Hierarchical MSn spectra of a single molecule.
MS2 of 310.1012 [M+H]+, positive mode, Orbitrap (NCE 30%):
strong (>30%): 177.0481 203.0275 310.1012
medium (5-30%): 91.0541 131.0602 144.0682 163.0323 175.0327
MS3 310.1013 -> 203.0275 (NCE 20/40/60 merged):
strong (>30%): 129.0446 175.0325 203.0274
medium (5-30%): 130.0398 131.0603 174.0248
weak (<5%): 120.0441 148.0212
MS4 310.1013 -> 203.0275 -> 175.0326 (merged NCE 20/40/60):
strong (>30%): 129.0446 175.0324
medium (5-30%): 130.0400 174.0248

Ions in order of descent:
C17H16N3OS+ -(C7H9N)-> C10H7N2OS+ -(CO)-> C9H7N2S+
{"formula": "C17H15N3OS", "smiles": "O=C(CSc1ncnc2ccccc12)NCc1ccccc1"}
